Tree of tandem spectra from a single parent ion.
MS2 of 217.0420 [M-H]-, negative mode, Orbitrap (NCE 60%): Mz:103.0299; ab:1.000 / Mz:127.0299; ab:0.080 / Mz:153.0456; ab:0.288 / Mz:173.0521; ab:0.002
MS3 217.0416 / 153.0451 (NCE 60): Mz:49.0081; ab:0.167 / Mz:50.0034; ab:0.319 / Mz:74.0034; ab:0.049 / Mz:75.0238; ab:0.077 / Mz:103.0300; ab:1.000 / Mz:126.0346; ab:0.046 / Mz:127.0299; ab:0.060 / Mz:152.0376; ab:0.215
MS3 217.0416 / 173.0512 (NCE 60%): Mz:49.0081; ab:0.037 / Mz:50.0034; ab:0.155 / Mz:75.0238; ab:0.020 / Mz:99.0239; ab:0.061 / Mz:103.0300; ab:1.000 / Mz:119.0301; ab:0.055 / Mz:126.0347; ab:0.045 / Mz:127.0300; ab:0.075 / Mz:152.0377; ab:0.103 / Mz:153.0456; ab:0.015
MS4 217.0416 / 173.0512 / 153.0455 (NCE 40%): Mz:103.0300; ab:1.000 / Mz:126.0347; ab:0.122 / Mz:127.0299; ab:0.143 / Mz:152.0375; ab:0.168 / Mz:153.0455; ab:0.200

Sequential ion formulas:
C11H6FN2O2-, minus CHFO2 gives C10H5N2-
C11H6FN2O2-, minus CO2 gives C10H6FN2-, minus FH gives C10H5N2-
{"formula": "C11H7FN2O2", "smiles": "O=C(O)c1ccc(-c2cncnc2)cc1F", "name": "2-fluoro-4-(pyrimidin-5-yl)benzoic acid"}
